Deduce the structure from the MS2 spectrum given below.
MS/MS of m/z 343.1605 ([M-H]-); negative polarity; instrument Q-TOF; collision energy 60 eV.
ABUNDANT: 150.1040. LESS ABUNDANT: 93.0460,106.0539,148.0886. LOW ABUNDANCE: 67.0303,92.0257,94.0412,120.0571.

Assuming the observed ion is [M-H]-, M is 343.1605 + 1.0073 = 344.1678 Da.
49 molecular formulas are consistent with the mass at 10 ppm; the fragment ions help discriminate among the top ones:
C18H24N4OS +2.0 ppm, 100%
C13H19F3N8 -2.0 ppm, 100%
C10H20N10O4 +2.5 ppm, 100%
C14H24N4O6 -5.3 ppm, 100%
Both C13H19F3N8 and C18H24N4OS rationalize the MS/MS pattern to the same extent, and the correct formula is C18H24N4OS (+2.0 ppm, RDBE 9).
The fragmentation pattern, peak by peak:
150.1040 C8H12N3-, loss of C10H11NOS
148.0886 C8H10N3-, loss of C10H13NOS
120.0571 C6H6N3-, loss of C12H17NOS
106.0539 C6H6N2-, loss of C12H17N2OS
93.0460 C5H5N2-, loss of C13H18N2OS
92.0257 C4H2N3-, loss of C14H21NOS
67.0303 C3H3N2-, loss of C15H20N2OS
Final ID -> CSc1ccc(C(C)NC(=O)N2CCCCC2c2ncc[nH]2)cc1 | C18H24N4OS
